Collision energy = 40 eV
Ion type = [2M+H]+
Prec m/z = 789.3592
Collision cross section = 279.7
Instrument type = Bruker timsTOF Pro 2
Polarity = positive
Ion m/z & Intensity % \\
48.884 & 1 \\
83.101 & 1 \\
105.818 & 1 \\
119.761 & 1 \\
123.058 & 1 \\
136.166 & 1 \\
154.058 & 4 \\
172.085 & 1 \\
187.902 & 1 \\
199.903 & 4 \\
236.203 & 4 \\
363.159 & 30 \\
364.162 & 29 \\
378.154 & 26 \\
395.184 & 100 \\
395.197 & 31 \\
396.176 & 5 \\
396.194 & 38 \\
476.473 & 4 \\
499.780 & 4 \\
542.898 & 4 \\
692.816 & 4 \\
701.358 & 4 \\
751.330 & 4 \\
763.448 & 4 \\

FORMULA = C20H22N6O3
RDBE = 13
SMILES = COC1(c2nc(-c3cnccn3)no2)CCN(Cc2ccc(C(N)=O)cc2)CC1
